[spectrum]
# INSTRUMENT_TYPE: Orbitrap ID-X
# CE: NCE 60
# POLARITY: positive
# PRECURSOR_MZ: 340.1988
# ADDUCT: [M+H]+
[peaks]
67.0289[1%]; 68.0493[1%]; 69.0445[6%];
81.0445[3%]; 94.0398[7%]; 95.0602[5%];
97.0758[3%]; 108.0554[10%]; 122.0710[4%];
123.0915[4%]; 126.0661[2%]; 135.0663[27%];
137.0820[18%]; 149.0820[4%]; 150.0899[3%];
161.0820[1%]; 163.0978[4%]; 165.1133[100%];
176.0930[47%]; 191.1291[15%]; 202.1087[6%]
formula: C16H21N9
smiles: CCNc1ccnc(N2CCN(c3nccn4c(C)nnc34)CC2)n1
